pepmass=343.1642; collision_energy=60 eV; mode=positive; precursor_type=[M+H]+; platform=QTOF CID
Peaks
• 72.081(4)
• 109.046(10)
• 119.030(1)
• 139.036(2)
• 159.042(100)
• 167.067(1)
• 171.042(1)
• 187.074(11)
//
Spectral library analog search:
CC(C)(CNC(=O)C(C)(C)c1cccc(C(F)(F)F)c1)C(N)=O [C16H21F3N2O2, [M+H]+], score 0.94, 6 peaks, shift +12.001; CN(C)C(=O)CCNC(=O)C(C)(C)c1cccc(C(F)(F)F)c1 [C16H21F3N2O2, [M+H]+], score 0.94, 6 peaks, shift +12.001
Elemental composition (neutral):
C17H21F3N2O2
Precursor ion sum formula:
C17H22F3N2O2+
Note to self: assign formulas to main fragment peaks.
187.074 C10H10F3+, 72.081 C4H10N+
Annotation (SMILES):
CC(C)(C(=O)NCC(=O)N1CCCC1)c1cccc(C(F)(F)F)c1
